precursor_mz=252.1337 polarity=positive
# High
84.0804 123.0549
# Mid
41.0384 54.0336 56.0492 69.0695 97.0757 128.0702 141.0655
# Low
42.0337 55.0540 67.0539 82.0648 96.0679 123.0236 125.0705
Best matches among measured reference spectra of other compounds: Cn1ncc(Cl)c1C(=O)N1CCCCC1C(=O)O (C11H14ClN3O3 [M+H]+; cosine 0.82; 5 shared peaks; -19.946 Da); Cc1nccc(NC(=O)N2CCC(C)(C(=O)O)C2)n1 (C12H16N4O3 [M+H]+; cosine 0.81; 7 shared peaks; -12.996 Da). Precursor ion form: [M+H]+. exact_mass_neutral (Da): 251.1270. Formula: C12H17N3O3. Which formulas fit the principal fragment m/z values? 123.0549 C6H7N2O+; 84.0804 C5H10N+; 56.0492 C3H6N+. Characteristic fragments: 84.0804 = tetrahydropyridinium (piperidine type). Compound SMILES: Cc1cc(C(=O)N2CCCCC2C(=O)O)n(C)n1. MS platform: Orbitrap ID-X. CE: NCE 60%.
